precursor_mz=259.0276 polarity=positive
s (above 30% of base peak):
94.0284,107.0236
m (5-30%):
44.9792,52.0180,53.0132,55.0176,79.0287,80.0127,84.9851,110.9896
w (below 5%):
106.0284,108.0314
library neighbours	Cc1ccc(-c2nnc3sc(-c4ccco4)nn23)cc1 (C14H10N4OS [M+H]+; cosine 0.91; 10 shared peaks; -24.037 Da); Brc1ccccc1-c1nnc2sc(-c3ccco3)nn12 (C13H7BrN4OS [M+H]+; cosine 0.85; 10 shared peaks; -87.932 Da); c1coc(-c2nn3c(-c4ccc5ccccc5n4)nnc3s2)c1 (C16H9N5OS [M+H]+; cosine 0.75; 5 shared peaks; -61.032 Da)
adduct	[M+H]+
formula	C11H6N4O2S
groups	furan
smiles	c1coc(-c2nn3c(-c4ccco4)nnc3s2)c1
name	3,6-bis(2-furanyl)-[1,2,4]triazolo[3,4-b][1,3,4]thiadiazole
instrument	Orbitrap ID-X
collision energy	NCE 60%
